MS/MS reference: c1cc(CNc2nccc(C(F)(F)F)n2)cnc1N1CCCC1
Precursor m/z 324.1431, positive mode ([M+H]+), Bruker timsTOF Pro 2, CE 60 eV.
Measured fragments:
92.0498 26
106.0656 67
107.0627 44
119.0614 52
133.0764 100
161.1075 40
176.0434 23
